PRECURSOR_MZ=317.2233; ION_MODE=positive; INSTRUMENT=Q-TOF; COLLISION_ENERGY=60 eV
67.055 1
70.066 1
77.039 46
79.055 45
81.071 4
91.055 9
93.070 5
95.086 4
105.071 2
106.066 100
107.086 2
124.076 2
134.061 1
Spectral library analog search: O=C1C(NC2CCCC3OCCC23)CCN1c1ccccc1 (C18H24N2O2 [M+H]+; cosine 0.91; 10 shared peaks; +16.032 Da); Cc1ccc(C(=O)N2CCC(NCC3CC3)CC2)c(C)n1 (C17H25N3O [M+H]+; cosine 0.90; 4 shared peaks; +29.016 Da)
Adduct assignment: [M+H]+
What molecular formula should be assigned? C19H28N2O2
Identify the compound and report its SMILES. Cc1ccc(C(=O)N2CCCC2C2CC(C)CCC2O)nc1C
